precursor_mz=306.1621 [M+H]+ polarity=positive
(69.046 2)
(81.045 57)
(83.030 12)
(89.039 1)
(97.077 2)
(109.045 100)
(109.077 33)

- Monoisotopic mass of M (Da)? 305.1540
- Molecular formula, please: C16H20FN3O2
- Which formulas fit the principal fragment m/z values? 109.045 C7H6F+
- Note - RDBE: 8
- Structure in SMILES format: C(c1nccn1CC)N(CCC(=O)O)Cc1ccc(F)cc1
- Which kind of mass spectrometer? Bruker timsTOF Pro 2
- CE: 60 eV
